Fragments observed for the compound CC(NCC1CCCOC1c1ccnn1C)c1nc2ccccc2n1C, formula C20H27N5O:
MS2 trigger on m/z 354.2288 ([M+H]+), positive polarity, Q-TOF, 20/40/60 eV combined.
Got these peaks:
92.0501 | 0.08 = C6H6N+; 95.0613 | 0.04 = C5H7N2+; 131.0611 | 0.03 = C8H7N2+; 133.0769 | 1.00 = C8H9N2+; 137.0719 | 0.04 = C7H9N2O+; 159.0926 | 0.58 = C10H11N2+; 165.1033 | 0.16 = C9H13N2O+; 179.1189 | 0.06 = C10H15N2O+; 181.1349 | 0.03 = C10H17N2O+; 188.1192 | 0.03 = C11H14N3+; 222.1610 | 0.21 = C12H20N3O+; 354.2294 | 0.25 = C20H28N5O+
